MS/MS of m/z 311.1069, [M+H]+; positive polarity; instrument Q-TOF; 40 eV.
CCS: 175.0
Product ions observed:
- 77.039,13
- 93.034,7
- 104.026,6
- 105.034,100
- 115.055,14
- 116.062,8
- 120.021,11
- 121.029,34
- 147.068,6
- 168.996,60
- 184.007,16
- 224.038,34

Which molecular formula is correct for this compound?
C14H18N2O4S
Functional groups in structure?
amide; methoxy; sulfonamide; benzene ring
Resolved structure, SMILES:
c1cc(C(=O)N2CC(OC)C2)cc(S(=O)(=O)NCC=C)c1
Substance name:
3-(3-methoxyazetidine-1-carbonyl)-N-(prop-2-en-1-yl)benzene-1-sulfonamide
